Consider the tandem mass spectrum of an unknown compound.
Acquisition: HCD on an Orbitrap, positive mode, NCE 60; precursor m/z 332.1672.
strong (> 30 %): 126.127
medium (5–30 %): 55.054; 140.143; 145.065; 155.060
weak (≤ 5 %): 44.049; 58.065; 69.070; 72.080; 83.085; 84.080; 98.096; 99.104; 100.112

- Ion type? [M+H]+
- m/z 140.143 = C9H18N+
- Loss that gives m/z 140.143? C10H8O2S
- Motif-indicating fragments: 84.080 = tetrahydropyridinium (piperidine type)
- Formula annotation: C19H25NO2S
- Functional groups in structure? sulfone; tertiary amine; benzene ring; piperidine
- Identify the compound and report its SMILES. O=S(=O)(CC(C)N1CCCC(C)C1)c1ccc2ccccc2c1
